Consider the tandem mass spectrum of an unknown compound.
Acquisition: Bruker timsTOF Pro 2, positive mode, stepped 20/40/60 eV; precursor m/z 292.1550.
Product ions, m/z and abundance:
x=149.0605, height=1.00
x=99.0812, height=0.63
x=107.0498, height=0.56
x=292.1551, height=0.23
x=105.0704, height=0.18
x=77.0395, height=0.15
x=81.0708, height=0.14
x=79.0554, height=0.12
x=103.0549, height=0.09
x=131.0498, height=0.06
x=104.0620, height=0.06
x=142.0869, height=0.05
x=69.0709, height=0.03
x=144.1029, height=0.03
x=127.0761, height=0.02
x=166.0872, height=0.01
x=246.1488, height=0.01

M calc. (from [M+H]+): 292.1550 - 1.0073 = 291.1477 Da
Mass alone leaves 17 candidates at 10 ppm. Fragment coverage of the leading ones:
C16H21NO4 +2.3 ppm, 84%
C10H22N5O3P +5.8 ppm, 56%
C14H18FN5O -6.2 ppm, 54%
Formula C16H21NO4 matches the most product ion signal (+2.3 ppm, 7 rings plus double bonds).
Key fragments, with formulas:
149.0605 C9H9O2+, loss of C7H13NO2
107.0498 C7H7O+, loss of C9H15NO3
105.0704 C8H9+, loss of C8H13NO4
99.0812 C6H11O+, loss of C10H11NO3
77.0395 C6H5+, loss of C10H17NO4; phenyl
Top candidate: 2-(4-{[(4-methyloxan-4-yl)formamido]methyl}phenyl)acetic acid, C16H21NO4, SMILES CC1(C(=O)NCc2ccc(CC(=O)O)cc2)CCOCC1
